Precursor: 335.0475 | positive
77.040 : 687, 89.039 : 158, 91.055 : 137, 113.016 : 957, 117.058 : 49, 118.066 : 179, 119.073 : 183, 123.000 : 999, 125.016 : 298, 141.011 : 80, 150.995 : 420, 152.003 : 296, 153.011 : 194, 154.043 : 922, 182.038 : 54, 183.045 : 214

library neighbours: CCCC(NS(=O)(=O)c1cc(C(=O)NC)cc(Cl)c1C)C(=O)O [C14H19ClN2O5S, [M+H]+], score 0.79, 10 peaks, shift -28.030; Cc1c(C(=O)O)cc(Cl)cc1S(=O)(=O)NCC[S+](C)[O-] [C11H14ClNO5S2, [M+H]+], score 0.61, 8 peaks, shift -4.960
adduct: [M+H]+
candidate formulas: C13H11ClN6OS (-0.4 ppm), C12H15ClN2O5S (+3.6 ppm), C12H12F2N2O5S (-9.8 ppm); 115 CHNOPSFCl formulas within 10 ppm
formula: C12H15ClN2O5S
fragments: 154.043 C8H9ClN+; 123.000 C7H4Cl+; 77.040 C6H5+
diagnostic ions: 125.016 = chlorobenzyl, 77.040 = phenyl
smiles: c1(S(=O)(=O)NCCC(=O)O)cc(C(=O)NC)cc(Cl)c1C
name: 3-[3-chloro-2-methyl-5-(methylcarbamoyl)benzenesulfonamido]propanoic acid
instrument: Bruker timsTOF Pro 2
collision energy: 60 eV
